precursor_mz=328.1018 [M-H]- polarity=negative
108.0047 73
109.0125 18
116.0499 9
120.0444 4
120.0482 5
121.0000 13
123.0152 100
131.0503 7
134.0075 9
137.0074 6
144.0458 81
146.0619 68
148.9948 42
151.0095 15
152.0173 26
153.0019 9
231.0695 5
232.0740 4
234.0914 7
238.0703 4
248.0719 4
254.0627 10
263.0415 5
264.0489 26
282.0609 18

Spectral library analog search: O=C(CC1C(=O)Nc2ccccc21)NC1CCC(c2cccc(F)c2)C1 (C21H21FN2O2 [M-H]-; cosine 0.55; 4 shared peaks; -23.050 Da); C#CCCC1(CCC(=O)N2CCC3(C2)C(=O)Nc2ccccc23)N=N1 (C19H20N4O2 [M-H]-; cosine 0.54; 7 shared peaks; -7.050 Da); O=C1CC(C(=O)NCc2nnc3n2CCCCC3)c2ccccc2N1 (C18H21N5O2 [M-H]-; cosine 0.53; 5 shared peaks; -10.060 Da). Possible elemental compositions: C18H19NO3S (+1.6 ppm), C12H20N5O2PS (+4.7 ppm), C11H22ClFN3O3P (+5.9 ppm), C10H18ClF2N5O3 (+7.5 ppm), C15H23NO3S2 (-8.7 ppm); 58 CHNOPSFCl formulas within 10 ppm. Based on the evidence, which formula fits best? C18H19NO3S. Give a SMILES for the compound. CCS(=O)c1ccccc1C(=O)NC1c2ccccc2CC1O. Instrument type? Bruker timsTOF Pro 2. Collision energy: 40 eV. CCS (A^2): 177.4.
